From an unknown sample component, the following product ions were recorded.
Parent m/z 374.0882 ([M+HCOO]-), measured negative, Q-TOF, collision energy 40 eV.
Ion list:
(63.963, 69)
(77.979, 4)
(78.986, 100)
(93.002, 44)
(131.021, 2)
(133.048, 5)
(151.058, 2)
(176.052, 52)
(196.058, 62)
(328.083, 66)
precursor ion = C16H18F2NO5S-
formula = C15H17F2NO3S
groups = amide, benzene ring, aryl fluoride
smiles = O=C(NC1CCCS(=O)(=O)C1)C1CC1c1cccc(F)c1F
name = 2-(2,3-difluorophenyl)-N-(1,1-dioxo-1lambda6-thian-3-yl)cyclopropane-1-carboxamide
